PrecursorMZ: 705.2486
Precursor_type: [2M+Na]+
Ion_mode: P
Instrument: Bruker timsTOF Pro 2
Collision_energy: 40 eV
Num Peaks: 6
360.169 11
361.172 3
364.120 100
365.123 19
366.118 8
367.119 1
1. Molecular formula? C16H23NO5S
